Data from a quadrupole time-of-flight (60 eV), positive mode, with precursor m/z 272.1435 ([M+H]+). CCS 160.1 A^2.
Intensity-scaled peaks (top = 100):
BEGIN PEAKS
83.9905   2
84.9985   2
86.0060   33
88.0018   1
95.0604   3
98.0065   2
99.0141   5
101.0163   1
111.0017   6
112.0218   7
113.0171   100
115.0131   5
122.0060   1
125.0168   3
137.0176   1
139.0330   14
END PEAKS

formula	C12H21N3O2S
smiles	COCC(O)CNC1CCN(c2nccs2)CC1
